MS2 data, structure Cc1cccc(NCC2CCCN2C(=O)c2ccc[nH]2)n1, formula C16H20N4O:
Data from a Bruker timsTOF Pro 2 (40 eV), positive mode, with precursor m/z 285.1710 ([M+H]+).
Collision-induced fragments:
S above 30% of base peak: 84.0814 [C5H10N+], 94.0292 [C5H4NO+], 109.0769 [C6H9N2+], 177.1031 [C10H13N2O+]
M 5-30%: 135.0560 [C7H7N2O+], 192.1505 [C11H18N3+], 218.1300 [C12H16N3O+], 267.1619 [C16H19N4+]
W below 5%: 92.0502 [C6H6N+], 121.0769 [C7H9N2+], 175.1235 [C11H15N2+]
CCS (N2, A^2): 165.4
